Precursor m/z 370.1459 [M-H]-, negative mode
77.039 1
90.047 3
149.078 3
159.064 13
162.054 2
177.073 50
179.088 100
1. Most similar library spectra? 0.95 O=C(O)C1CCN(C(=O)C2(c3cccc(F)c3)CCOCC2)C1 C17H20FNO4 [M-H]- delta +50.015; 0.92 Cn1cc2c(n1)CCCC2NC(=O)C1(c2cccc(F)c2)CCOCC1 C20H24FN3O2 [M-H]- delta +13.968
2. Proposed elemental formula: C21H22FNO4
3. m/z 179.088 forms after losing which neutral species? C10H9NO3
4. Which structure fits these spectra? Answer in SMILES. CN(Cc1ccc(C(=O)O)cc1)C(=O)C1(c2ccc(F)cc2)CCOCC1
5. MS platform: Bruker timsTOF Pro 2
6. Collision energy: 60 eV
7. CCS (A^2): 198.8
